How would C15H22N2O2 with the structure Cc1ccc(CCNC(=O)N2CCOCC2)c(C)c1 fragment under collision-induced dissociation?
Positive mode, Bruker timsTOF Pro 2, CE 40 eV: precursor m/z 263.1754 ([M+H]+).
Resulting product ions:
w, below 5%: 79.0544	93.0703 [C7H9+]	103.0544 [C8H7+]	107.0857 [C8H11+]. m, 5-30%: 70.0658 [C4H8N+]	91.0544 [C7H7+]	114.0553 [C5H8NO2+]	117.0702 [C9H9+]	118.0779 [C9H10+]	131.0861 [C10H11+]. s, above 30% of base peak: 70.0292 [C3H4NO+]	88.0759 [C4H10NO+]	105.0702 [C8H9+]	133.1015 [C10H13+].
Ion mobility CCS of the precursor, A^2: 159.9
